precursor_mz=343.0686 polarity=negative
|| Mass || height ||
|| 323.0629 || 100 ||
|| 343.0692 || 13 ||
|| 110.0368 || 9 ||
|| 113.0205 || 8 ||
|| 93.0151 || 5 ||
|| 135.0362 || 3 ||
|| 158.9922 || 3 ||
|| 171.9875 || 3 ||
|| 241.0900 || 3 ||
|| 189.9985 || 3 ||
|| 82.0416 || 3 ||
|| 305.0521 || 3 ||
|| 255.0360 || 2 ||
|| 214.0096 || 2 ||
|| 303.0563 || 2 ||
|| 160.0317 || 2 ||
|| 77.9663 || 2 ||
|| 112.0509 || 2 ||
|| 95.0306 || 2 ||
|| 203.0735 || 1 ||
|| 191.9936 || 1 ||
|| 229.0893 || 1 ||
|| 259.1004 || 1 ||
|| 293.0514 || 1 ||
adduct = [M-H]-
candidate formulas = C13H14F2N4O3S (+1.2 ppm), C7H17Cl2F3N6O2 (+4.8 ppm), C14H23Cl2FO2S (-6.1 ppm), C13H9FN8O3 (-6.6 ppm); 112 CHNOPSFCl formulas within 10 ppm
formula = C13H14F2N4O3S
smiles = Cc1n[nH]c(C2OCCC2NS(=O)(=O)c2ccc(F)cc2F)n1
instrument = Bruker timsTOF Pro 2
collision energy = 20/40/60 eV combined
ccs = 170.6
